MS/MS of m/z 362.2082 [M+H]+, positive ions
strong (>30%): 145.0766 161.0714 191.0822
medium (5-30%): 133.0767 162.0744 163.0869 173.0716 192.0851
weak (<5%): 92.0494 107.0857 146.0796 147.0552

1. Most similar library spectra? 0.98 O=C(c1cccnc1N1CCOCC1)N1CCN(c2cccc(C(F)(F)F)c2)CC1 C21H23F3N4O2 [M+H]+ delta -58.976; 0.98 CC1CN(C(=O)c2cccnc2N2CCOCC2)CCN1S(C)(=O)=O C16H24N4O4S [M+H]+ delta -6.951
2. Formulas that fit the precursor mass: C19H27N3O4 (+2.1 ppm), C17H32NO5P (-2.5 ppm), C17H29F2N3OS (+2.7 ppm), C16H31ClF3NO2 (+3.8 ppm), C16H29ClFN5O (-9.8 ppm); 36 CHNOPSFCl formulas within 10 ppm
3. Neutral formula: C19H27N3O4
4. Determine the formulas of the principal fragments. 191.0822 C10H11N2O2+; 173.0716 C10H9N2O+; 161.0714 C9H9N2O+; 145.0766 C9H9N2+; 133.0767 C8H9N2+
5. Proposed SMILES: O=C(NC1CCOC2(CCOCC2)C1)c1cccnc1N1CCOCC1
6. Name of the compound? N-{1,9-dioxaspiro[5.5]undecan-4-yl}-2-(morpholin-4-yl)pyridine-3-carboxamide
7. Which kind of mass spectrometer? Bruker timsTOF Pro 2
8. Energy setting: 40 eV
9. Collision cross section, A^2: 194.2
